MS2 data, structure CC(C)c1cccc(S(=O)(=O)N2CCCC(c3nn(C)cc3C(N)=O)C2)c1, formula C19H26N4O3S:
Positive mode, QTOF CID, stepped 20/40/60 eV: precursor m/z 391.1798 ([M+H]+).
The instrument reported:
91.055 9 C7H7+
108.069 3 C6H8N2+
119.086 9 C9H11+
133.077 6 C8H9N2+
134.077 4
147.092 5 C9H11N2+
148.089 5
162.076 4
162.104 4 C9H12N3+
163.085 3 C9H11N2O+
172.087 3 C10H10N3+
173.095 3
175.088 3 C10H11N2O+
176.083 8 C9H10N3O+
190.098 6 C10H12N3O+
191.106 39
206.093 3
346.159 4 C18H24N3O2S+
374.154 100 C19H24N3O3S+
391.181 8 C19H27N4O3S+
